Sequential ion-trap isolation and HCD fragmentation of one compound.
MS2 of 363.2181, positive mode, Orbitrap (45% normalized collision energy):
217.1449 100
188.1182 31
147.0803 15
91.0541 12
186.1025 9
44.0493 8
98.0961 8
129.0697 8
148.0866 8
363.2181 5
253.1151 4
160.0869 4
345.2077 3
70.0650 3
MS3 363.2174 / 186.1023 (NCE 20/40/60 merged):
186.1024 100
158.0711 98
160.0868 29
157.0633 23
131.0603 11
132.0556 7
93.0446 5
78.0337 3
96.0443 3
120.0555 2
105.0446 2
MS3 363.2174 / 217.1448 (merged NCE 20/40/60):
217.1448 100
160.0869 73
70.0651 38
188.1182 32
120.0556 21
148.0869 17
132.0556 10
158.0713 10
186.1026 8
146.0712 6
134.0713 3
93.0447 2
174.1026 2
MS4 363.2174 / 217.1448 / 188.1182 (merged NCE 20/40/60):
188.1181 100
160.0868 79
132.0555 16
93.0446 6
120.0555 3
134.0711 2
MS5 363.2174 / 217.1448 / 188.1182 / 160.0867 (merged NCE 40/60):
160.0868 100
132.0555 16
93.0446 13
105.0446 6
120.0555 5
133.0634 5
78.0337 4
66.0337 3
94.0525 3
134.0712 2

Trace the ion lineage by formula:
C22H27N4O+, minus C11H15NO gives C11H12N3+
C22H27N4O+, minus C10H10O gives C12H17N4+, minus CH3N gives C11H14N3+, minus C2H4 gives C9H10N3+
Q: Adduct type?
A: [M+H]+
Q: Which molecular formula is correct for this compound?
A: C22H26N4O
Q: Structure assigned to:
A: 1-(3-{3-ETHYL-3H-IMIDAZO[4,5-B]PYRIDIN-2-YL}PYRROLIDIN-1-YL)-4-PHENYLBUTAN-1-ONE
Q: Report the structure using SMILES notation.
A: c1(CCCC(=O)N2CCC(c3nc4cccnc4n3CC)C2)ccccc1
